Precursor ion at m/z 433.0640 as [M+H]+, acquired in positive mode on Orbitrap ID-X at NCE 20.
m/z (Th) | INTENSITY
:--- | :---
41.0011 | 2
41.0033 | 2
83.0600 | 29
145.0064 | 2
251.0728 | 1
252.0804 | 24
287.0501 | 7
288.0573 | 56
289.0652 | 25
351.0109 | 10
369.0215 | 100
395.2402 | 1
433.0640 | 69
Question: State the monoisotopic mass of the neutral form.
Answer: 432.0572
Question: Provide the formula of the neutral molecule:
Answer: C18H14ClFN6O2S
Question: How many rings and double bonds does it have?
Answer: 14
Question: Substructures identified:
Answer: aniline nitrogen, sulfonamide, benzene ring, pyrazole, aryl fluoride, aryl chloride
Question: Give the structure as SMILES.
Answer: Cn1cc(S(=O)(=O)Nc2nc3ccccc3nc2Nc2ccc(F)c(Cl)c2)cn1
